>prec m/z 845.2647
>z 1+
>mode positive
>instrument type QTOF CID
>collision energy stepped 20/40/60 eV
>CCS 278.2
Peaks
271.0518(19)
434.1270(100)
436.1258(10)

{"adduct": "[2M+Na]+", "neutral_mass": "411.1365", "formula": "C20H21N5O3S", "smiles": "C(C)n1c(SCC(=O)Nc2cccc(N3CCCC3=O)c2)nnc1-c1ccco1"}
